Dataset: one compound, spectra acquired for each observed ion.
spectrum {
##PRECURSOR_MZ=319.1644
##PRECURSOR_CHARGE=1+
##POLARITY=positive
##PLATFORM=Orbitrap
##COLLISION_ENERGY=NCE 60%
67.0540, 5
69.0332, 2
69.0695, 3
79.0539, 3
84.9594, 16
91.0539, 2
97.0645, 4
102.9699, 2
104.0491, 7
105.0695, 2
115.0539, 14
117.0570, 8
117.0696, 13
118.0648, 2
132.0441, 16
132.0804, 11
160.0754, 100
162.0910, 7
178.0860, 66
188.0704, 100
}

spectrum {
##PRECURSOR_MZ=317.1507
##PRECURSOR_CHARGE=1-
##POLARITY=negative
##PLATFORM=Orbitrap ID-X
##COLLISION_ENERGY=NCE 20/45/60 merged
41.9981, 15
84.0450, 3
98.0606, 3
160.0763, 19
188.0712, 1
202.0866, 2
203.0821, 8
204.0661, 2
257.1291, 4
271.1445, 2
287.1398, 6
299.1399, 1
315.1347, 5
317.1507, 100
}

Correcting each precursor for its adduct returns 318.1571 from 319.1644 as [M+H]+, 318.1580 from 317.1507 as [M-H]-.
1. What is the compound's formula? C17H22N2O4
2. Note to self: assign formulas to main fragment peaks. from the [M-H]- precursor, 287.1398 C16H19N2O3-, 257.1291 C15H17N2O2-, 203.0821 C11H11N2O2-, 160.0763 C10H10NO-, 41.9981 CNO-
3. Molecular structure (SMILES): O=C(NC1(CO)CCOCC1)c1cccc(N2CCCC2=O)c1
